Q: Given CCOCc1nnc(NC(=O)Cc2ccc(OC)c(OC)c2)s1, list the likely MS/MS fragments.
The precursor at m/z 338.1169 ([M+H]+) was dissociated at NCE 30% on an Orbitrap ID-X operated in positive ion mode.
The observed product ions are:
data:
  - [114.0119, 28]
  - [151.0751, 50]
  - [160.0537, 100]
  - [264.0797, 31]
